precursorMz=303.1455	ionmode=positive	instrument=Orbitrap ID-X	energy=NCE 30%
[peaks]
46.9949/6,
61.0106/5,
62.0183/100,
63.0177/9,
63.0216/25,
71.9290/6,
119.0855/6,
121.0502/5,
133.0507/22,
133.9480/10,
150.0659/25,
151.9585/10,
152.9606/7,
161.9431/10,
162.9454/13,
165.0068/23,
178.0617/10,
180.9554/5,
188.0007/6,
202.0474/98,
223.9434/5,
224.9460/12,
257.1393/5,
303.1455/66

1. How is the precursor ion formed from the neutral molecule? [M+H]+
2. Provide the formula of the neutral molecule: C15H18N4O3
